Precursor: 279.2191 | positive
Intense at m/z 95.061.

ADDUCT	[M+H]+
FORMULA	C15H26N4O
FRAGMENTS	95.061 C5H7N2+
SMILES	Cn1nccc1CNC(C)(C)C(=O)NCC1CCCC1
INSTRUMENT	Bruker timsTOF Pro 2
COLLISION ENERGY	40 eV
